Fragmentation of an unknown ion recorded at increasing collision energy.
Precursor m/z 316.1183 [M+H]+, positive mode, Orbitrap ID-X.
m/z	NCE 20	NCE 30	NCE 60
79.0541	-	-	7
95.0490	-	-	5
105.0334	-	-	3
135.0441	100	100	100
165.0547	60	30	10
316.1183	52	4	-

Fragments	165.0547 C9H9O3+; 135.0441 C8H7O2+
Formula	C17H17NO5
Smiles	COc1cccc(OC)c1C(=O)NCc1ccc2c(c1)OCO2
